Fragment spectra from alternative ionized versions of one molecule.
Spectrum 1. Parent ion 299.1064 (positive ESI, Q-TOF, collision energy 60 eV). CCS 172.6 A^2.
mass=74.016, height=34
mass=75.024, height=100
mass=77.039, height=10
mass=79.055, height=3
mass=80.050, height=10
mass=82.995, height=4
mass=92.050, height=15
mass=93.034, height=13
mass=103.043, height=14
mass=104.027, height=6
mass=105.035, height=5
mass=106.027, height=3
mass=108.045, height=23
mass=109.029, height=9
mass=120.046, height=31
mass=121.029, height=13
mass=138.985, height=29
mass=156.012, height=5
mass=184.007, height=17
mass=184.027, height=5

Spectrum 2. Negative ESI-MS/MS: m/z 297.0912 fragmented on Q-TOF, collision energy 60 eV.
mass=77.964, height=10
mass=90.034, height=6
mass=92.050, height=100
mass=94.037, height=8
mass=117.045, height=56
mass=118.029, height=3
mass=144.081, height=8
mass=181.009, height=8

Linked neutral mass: 298.0991 from 299.1064 as [M+H]+, 298.0985 from 297.0912 as [M-H]-
Question: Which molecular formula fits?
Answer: C13H18N2O4S
Question: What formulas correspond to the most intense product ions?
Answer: from the [M-H]- precursor, 181.009 C7H5N2O2S-, 144.081 C10H10N-, 92.050 C6H6N-, 90.034 C6H4N-, 77.964 NO2S-
Question: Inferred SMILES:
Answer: COCC(NC(=O)c1ccc(S(N)(=O)=O)cc1)C1CC1
